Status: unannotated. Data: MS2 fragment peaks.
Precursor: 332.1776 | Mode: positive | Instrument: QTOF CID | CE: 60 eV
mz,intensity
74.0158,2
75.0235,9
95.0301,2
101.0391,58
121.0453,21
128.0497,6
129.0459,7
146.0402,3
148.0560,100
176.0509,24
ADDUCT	[M+H]+
FORMULA	C18H22FN3O2
SMILES	CCCC1(C)C(=O)NCCN1Cc1ccc(-c2ncco2)cc1F
